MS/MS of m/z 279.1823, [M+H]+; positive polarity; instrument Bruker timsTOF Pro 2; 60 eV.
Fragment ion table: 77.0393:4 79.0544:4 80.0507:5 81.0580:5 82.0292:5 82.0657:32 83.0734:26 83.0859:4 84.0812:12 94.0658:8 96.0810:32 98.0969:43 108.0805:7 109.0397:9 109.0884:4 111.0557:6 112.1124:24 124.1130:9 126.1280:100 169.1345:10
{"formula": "C14H22N4O2", "smiles": "N(CC1(C)CCN(C)CC1)C(=O)c1cc(OC)ncn1"}
